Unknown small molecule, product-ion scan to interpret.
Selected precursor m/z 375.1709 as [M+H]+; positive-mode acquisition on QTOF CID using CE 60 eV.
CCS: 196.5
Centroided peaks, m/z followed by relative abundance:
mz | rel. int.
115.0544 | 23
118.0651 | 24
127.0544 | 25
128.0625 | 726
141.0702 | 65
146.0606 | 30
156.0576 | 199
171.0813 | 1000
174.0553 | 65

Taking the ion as [M+H]+, the neutral mass is 375.1709 - 1.0073 = 374.1636 Da.
At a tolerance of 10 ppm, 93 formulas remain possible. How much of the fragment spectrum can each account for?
C16H22N8OS -0.3 ppm, 100%
C20H23FN2O4 -1.5 ppm, 100%
C23H22N2O3 +1.6 ppm, 100%
C13H20F2N8O3 +2.6 ppm, 100%
Equal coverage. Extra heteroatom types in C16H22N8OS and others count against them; C23H22N2O3 stands (+1.6 ppm, RDBE 14).
Consistent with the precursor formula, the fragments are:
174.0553 C10H8NO2+, loss of C13H15NO
171.0813 C12H11O+, loss of C11H12N2O2
156.0576 C11H8O+, loss of C12H15N2O2
141.0702 C11H9+, loss of C12H14N2O3
128.0625 C10H8+, loss of C13H15N2O3
Fragment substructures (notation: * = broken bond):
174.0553 *C(=O)c1ccc2c(c1)CCC(=O)N2
171.0813 *Cc1ccc2cc(OC)ccc2c1
156.0576 *c1ccc2cc(OC)ccc2c1
141.0702 *Cc1ccc2cc(*)ccc2c1
Output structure COc1ccc2cc(CN(C)C(=O)c3ccc4c(c3)CCC(=O)N4)ccc2c1, formula C23H22N2O3.
